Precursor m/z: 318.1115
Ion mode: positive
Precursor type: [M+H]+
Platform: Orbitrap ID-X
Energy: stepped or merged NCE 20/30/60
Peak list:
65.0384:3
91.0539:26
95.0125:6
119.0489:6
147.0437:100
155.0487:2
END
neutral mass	317.1052
precursor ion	C20H16NO3+
fragments	147.0437 C9H7O2+, 119.0489 C8H7O+, 91.0539 C7H7+
formula	C20H15NO3
rdbe	14
groups	amide; benzene ring; furan
name	N-([2,3'-bifuran]-5-ylmethyl)-1-naphthamide
smiles	O=C(NCc1ccc(-c2ccoc2)o1)c1cccc2ccccc12
